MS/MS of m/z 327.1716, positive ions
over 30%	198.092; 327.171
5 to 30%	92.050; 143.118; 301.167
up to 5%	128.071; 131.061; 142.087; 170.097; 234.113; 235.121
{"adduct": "[M+H]+", "neutral_mass": "326.1630", "formula": "C19H22N2O3", "fragments": "234.113 C13H16NO3+, 198.092 C13H12NO+, 92.050 C6H6N+", "smiles": "O=C(O)C1CCN(Cc2ccccc2OCc2cccnc2)CC1", "name": "1-({2-[(pyridin-3-yl)methoxy]phenyl}methyl)piperidine-4-carboxylic acid", "instrument": "Bruker timsTOF Pro 2", "collision_energy": "20 eV", "ccs": "172.7"}
